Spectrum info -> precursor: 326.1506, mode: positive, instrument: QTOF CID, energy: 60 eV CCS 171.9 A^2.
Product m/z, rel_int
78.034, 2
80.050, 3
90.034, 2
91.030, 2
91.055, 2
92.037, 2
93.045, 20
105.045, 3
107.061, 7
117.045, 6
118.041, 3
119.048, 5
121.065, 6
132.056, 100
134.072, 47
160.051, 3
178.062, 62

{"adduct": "[M+H]+", "neutral_mass": "325.1426", "formula": "C18H19N3O3", "fragments": "178.062 C8H8N3O2+, 134.072 C7H8N3+, 132.056 C7H6N3+, 121.065 C8H9O+, 117.045 C7H5N2+", "smiles": "COc1ccc(C(C)COC(=O)c2cnc3c(c2)ncn3C)cc1"}
